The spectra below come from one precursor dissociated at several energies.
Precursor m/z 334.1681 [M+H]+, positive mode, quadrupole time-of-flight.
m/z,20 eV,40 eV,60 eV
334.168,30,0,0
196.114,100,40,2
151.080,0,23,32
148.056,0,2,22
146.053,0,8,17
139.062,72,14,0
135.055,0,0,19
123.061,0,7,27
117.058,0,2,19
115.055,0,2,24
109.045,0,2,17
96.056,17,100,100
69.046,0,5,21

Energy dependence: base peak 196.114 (C11H15FNO+) at low CE -> 96.056 (C4H6N3+) at high CE.
FRAGMENTS: 196.114 C11H15FNO+; 151.080 C9H10FN+; 148.056 C9H7FN+; 146.053 C10H7F+; 139.062 C5H7N4O+; 123.061 C8H8F+; 109.045 C7H6F+; 96.056 C4H6N3+
FORMULA: C16H20FN5O2
SMILES: Cc1cc(C2CN(C(=O)NCc3ncn(C)n3)CCO2)ccc1F
